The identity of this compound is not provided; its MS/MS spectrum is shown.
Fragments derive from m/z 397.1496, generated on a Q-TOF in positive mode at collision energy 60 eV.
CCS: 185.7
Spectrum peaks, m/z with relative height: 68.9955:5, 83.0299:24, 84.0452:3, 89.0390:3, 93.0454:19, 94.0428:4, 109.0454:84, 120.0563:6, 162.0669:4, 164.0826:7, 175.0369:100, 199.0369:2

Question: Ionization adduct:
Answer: [M+H]+
Question: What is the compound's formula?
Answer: C18H19F3N4O3
Question: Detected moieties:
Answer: amide, aniline nitrogen, benzene ring, morpholine, pyrimidine, trifluoromethyl
Question: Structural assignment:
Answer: n1ccc(C(=O)N(C)Cc2cccc(OC(F)(F)F)c2)nc1N1CCOCC1
